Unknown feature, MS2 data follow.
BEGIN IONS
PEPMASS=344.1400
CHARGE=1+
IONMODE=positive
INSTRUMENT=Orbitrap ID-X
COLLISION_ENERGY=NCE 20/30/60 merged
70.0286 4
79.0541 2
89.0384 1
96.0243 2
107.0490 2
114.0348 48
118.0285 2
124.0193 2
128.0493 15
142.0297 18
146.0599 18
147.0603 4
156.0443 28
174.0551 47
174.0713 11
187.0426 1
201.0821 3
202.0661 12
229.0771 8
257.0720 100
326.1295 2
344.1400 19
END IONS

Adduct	[M+H]+
Neutral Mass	343.1332
Precursor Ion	C18H19FN3O3+
Fragments	257.0720 C14H10FN2O2+; 229.0771 C13H10FN2O+; 174.0551 C10H8NO2+; 156.0443 C10H6NO+; 146.0599 C9H8NO+; 128.0493 C9H6N+; 70.0286 C3H4NO+
Formula	C18H18FN3O3
Rdbe	11
Groups	amide; benzene ring; pyridine; morpholine; aryl fluoride
Smiles	C1CN(C(=O)c2cc(NC(=O)c3ccc(F)cn3)ccc2C)CCO1
